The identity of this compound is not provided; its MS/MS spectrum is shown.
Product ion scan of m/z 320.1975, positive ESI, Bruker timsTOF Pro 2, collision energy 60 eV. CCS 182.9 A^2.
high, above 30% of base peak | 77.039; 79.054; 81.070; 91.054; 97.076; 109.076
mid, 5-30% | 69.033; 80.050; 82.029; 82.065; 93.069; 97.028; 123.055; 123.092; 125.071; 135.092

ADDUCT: [M+H]+
NEUTRAL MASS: 319.1896
PRECURSOR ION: C17H26N3O3+
FORMULA: C17H25N3O3
GROUPS: amide, pyrazole
SMILES: Cc1c(C2OCCC2C(=O)N2CC3(CCCOC3)C2)cnn1C
NAME: 2-[(2S,3S)-2-(1,5-dimethyl-1H-pyrazol-4-yl)oxolane-3-carbonyl]-6-oxa-2-azaspiro[3.5]nonane
